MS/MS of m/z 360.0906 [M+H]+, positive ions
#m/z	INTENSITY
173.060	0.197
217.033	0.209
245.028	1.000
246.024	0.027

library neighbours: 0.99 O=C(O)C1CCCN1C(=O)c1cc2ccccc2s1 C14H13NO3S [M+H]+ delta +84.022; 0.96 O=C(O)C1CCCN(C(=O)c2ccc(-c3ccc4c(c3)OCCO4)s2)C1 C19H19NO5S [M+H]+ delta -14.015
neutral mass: 359.0827
candidate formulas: C18H17NO5S (+1.6 ppm), C10H17Cl2F2N7O (-1.8 ppm), C20H19Cl2NO (-2.9 ppm), C13H17F4NO4S (+5.2 ppm); 107 CHNOPSFCl formulas within 10 ppm
formula: C18H17NO5S
fragments: 245.028 C13H9O3S+; 217.033 C12H9O2S+
rdbe: 11
smiles: O=C(O)C1CCCN1C(=O)c1ccc(-c2ccc3c(c2)OCCO3)s1
instrument: Bruker timsTOF Pro 2
collision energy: 40 eV
ccs: 263.2
